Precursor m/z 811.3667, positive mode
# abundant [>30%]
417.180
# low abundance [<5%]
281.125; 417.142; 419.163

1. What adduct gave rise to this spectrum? [2M+Na]+
2. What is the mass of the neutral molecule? 394.1893
3. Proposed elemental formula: C23H26N2O4
4. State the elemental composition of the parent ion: C46H52N4NaO8+
5. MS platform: Bruker timsTOF Pro 2
6. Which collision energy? 60 eV
7. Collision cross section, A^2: 283.9
